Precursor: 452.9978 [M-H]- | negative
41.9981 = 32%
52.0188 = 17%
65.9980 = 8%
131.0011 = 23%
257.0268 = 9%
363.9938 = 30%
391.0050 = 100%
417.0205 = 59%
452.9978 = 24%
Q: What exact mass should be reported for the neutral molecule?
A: 454.0060
Q: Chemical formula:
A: C18H15ClN2O6S2
Q: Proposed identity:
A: Sitaxsentan
Q: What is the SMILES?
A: Cc1cc2c(cc1CC(=O)c1sccc1S(=O)(=O)Nc1onc(C)c1Cl)OCO2
Q: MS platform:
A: Orbitrap ID-X
Q: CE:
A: NCE 30
